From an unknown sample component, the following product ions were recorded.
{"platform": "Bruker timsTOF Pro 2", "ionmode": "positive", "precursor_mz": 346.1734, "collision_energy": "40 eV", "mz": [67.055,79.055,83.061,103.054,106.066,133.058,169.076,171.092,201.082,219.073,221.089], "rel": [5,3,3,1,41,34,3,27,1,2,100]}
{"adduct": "[M+H]+", "formula": "C19H21F2N3O", "smiles": "O=C(CC1C=CCC1)NC(Cc1nccn1C(F)F)c1ccccc1"}
